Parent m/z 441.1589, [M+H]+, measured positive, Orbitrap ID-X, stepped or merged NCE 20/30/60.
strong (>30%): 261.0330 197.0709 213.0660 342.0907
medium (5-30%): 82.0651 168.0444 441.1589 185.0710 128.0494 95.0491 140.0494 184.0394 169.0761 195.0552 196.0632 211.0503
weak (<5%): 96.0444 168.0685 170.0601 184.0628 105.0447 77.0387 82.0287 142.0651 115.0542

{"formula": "C22H24N4O4S", "smiles": "O=C1CCCCN1C1CCN(S(=O)(=O)c2cnc3onc(-c4ccccc4)c3c2)CC1"}
